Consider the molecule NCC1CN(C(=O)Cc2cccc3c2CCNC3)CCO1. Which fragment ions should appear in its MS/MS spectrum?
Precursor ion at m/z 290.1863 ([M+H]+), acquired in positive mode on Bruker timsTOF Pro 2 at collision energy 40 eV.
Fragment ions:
strong (>30%): 117.070 [C9H9+] 129.070 [C10H9+] 146.097 [C10H12N+]
medium (5-30%): 117.103 [C5H13N2O+] 100.076 [C5H10NO+] 115.055 [C9H7+] 174.092 [C11H12NO+] 128.062 [C10H8+] 157.065 [C11H9O+] 88.076 [C4H10NO+] 131.086 [C10H11+] 91.055 [C7H7+] 74.061 [C3H8NO+] 86.061 [C4H8NO+] 131.074 [C9H9N+]
weak (<5%): 145.065 [C10H9O+] 127.055 [C10H7+] 98.060 [C5H8NO+] 144.081 [C10H10N+] 261.161 [C15H21N2O2+]
CCS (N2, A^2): 161.9
